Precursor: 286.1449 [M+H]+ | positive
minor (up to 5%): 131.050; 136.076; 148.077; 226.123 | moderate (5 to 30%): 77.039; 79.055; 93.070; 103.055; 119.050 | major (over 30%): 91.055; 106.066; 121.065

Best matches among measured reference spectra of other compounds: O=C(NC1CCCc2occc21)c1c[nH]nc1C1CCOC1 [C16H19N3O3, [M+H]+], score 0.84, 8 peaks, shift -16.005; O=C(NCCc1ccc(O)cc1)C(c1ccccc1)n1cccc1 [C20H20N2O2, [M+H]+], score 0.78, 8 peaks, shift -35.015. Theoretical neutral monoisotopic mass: 285.1365. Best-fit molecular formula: C17H19NO3. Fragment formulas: 121.065 C8H9O+, 106.066 C7H8N+, 103.055 C8H7+, 93.070 C7H9+, 91.055 C7H7+. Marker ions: 91.055 = benzyl/tropylium; 77.039 = phenyl. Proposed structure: COC(C(=O)NCCc1ccccc1O)c1ccccc1. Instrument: Bruker timsTOF Pro 2. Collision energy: 40 eV. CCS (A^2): 162.3.
